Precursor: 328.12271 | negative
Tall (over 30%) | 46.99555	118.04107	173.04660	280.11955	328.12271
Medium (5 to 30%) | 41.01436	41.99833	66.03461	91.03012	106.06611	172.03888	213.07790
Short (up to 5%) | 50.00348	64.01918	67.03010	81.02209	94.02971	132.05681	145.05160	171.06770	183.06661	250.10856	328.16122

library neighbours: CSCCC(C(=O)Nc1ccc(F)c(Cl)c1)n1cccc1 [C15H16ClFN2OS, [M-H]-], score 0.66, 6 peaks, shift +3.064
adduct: [M-H]-
neutral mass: 329.1310
candidate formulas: C13H17F2N5O3 (+0.1 ppm), C11H19F4N5S (+0.8 ppm), C16H19N5OS (-3.2 ppm), C16H16FN5O2 (+3.6 ppm), C8H21ClFN9S (-4.0 ppm); 21 CHNOPSFCl formulas within 5 ppm
formula: C16H19N5OS
fragments: 280.11955 C15H14N5O-; 173.04660 C8H5N4O-; 118.04107 C6H4N3-
smiles: CSCCC(C(=O)NCc1nnc2ccccn12)n1cccc1
instrument: Orbitrap ID-X, MSn scans merged into one pseudo-MS2
collision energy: merged NCE 20/30/40/60
